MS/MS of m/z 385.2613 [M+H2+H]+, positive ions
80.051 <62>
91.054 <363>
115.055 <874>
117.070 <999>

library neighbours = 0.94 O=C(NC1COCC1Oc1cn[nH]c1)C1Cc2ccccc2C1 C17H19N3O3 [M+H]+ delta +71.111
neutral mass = 382.2369
formula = C22H30N4O2
diagnostic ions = 91.054 = benzyl/tropylium
smiles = CC(=O)N1CCC2C(C1)NC(=O)N2C1CCN(CC=Cc2ccccc2)CC1
name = 5-acetyl-1-[1-(3-phenylprop-2-en-1-yl)piperidin-4-yl]-octahydro-1H-imidazo[4,5-c]pyridin-2-one
instrument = Bruker timsTOF Pro 2
collision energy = 60 eV
ccs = 199.2
